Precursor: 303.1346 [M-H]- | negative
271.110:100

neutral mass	304.1423
candidate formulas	C16H20N2O4 (-1.4 ppm), C11H20F4N2O3 (+2.9 ppm), C16H26ClFS (-3.0 ppm), C16H23ClF2O (+4.4 ppm), C9H20ClF3N6 (+9.4 ppm); 31 CHNOPSFCl formulas within 10 ppm
formula	C16H20N2O4
fragments	271.110 C15H15N2O3-
smiles	COC(C(=O)N1C2CCC1CC(=O)NC2)c1ccc(O)cc1
instrument	Bruker timsTOF Pro 2
collision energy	20 eV
ccs	192.5
